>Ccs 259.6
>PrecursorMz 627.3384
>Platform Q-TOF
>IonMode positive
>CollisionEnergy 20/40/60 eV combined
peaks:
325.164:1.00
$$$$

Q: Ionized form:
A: [2M+Na]+
Q: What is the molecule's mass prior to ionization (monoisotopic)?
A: 302.1743
Q: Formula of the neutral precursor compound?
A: C16H22N4O2
